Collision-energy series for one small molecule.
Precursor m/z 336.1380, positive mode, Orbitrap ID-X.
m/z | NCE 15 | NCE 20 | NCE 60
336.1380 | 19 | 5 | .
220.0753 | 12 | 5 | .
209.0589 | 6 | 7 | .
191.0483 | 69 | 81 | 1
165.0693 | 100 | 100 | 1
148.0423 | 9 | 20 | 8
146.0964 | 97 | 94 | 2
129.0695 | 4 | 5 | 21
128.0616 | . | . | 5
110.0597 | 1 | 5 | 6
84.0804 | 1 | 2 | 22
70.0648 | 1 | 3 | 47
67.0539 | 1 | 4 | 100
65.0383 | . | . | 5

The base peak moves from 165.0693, C5H13N2O2S+, at the lowest energy to 67.0539, C5H7+, at the highest.
adduct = [M+H]+
formula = C16H21N3O3S
smiles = NS(=O)(=O)CC1CCCN1C(=O)NC1C2Cc3ccccc3C21
